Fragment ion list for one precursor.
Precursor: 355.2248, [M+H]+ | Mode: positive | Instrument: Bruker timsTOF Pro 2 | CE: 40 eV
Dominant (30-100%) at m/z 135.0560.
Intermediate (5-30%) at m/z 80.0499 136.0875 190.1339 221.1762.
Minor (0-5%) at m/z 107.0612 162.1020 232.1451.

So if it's [M+H]+, the molecule itself is 355.2248 - 1.0073 = 354.2175 Da.
Exam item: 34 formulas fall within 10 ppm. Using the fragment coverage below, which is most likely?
C16H27FN6O2 -1.2 ppm, 100%
C19H26N6O +2.0 ppm, 100%
C18H30N2O5 +5.8 ppm, 100%
Peak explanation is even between C19H26N6O and C18H30N2O5. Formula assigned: C19H26N6O (+2.0 ppm, RDBE 10).
Major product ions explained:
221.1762 C12H21N4+, loss of C7H6N2O
190.1339 C11H16N3+, loss of C8H11N3O
136.0875 C7H10N3+, loss of C12H17N3O
135.0560 C7H7N2O+, loss of C12H20N4
107.0612 C6H7N2+, loss of C13H20N4O
80.0499 C5H6N+, loss of C14H21N5O
Which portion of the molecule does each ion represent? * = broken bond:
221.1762 *N(C)C1CCN(c2cc(C)nc(C)n2)CC1
190.1339 *C1CCN(c2cc(C)nc(C)n2)CC1
135.0560 *C(=O)c1ccc(NC)nc1
Structure: CNc1ccc(C(=O)N(C)C2CCN(c3cc(C)nc(C)n3)CC2)cn1 (C19H26N6O).
